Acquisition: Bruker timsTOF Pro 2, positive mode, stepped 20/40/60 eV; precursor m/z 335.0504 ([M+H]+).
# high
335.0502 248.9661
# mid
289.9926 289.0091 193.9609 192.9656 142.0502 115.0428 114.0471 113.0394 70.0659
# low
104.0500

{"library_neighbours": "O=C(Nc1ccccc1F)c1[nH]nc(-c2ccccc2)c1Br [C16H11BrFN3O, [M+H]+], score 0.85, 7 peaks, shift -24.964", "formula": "C14H15BrN4O", "fragments": "289.9926 C12H9BrN3O+; 289.0091 C12H10BrN4+; 248.9661 C10H6BrN2O+; 70.0659 C4H8N+", "diagnostic_ions": "70.0659 = pyrrolinium (proline/pyrrolidine immonium)", "groups": "amide, primary amine, benzene ring, pyrrolidine, pyrazole, aryl bromide", "smiles": "NC1CCN(C(=O)c2[nH]nc(-c3ccccc3)c2Br)C1"}
